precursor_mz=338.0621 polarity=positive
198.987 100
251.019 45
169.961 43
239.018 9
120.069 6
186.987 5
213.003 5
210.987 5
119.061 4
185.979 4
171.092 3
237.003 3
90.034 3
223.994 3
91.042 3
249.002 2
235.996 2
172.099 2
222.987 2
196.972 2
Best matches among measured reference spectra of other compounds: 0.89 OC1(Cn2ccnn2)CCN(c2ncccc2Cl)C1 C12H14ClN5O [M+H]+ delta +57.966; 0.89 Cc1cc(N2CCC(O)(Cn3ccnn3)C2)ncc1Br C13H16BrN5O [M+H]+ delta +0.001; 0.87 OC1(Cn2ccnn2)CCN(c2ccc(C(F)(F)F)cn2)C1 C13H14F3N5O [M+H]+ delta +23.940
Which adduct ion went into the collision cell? [M+H]+
Predicted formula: C13H16BrN5O
2D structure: OC1(Cn2ccnn2)CCN(c2ncc(Br)cc2C)C1
What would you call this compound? 1-(5-bromo-3-methylpyridin-2-yl)-3-[(1H-1,2,3-triazol-1-yl)methyl]pyrrolidin-3-ol
Instrument: Bruker timsTOF Pro 2
Energy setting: 40 eV
CCS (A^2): 163.6
